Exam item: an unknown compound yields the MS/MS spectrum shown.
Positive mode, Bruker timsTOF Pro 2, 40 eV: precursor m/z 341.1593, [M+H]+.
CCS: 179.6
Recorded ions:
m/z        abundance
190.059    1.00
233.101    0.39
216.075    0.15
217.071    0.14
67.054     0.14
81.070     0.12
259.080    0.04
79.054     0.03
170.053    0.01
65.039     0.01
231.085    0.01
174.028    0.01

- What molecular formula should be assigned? C16H19F3N4O
- What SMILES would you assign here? O=C(CC1C=CCC1)N1CCN(c2nccc(C(F)(F)F)n2)CC1
